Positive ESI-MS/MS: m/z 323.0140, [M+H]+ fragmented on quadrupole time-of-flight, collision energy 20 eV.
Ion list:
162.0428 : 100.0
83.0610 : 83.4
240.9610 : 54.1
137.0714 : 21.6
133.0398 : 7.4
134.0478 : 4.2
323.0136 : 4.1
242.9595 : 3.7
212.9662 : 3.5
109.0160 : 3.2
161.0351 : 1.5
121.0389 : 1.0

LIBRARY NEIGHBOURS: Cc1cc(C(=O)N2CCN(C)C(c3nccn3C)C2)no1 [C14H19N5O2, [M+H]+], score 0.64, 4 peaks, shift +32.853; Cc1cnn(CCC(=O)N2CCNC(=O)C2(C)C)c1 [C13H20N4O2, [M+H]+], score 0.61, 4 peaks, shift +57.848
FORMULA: C12H11BrN4O2
SMILES: n1oc(CCn2cc(C)cn2)nc1-c1ccc(Br)o1
